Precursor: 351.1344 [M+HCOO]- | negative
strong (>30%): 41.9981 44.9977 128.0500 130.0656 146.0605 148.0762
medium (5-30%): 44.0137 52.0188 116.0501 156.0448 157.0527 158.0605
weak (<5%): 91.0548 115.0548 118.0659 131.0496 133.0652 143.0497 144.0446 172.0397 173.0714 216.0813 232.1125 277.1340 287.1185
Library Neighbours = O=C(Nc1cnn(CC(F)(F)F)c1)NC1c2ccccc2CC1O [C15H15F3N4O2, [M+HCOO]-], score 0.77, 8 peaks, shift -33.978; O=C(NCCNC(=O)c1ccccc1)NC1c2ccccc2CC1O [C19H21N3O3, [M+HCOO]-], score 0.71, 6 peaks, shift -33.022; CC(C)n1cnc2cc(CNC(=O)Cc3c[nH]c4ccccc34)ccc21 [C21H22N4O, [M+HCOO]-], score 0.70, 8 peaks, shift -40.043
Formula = C19H18N2O2
Fragments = 146.0605 C9H8NO-, 130.0656 C9H8N-, 41.9981 CNO-
Groups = amide; alcohol; benzene ring; indole
Smiles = O=C(Cc1c[nH]c2ccccc12)NC1c2ccccc2CC1O
Name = N-[(1R,2S)-2-hydroxy-2,3-dihydro-1H-inden-1-yl]-2-(1H-indol-3-yl)acetamide
Instrument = Orbitrap ID-X
Collision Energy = NCE 60%
